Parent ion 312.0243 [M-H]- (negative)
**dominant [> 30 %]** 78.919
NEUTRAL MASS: 313.0314
FORMULA: C13H16BrNO3
SMILES: Cc1cc(NC(=O)C2COCCO2)cc(C)c1Br
INSTRUMENT: Bruker timsTOF Pro 2
COLLISION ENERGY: 60 eV
CCS: 168.6
